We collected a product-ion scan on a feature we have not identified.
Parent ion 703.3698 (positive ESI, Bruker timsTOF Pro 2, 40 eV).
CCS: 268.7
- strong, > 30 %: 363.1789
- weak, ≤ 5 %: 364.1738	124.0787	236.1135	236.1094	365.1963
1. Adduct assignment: [2M+Na]+
2. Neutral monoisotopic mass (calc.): 340.1899
3. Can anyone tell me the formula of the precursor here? C38H48N8NaO4+
4. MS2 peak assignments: 363.1789 C19H24N4NaO2+
5. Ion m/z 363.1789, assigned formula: C19H24N4NaO2+
6. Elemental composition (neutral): C19H24N4O2
7. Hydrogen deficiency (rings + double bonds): 10
8. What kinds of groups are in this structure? alcohol, urea, benzene ring, pyrazole
9. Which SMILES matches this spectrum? c1(C2CC2)nn(-c2ccccc2)c(NC(=O)NCC2(O)CCC2)c1C
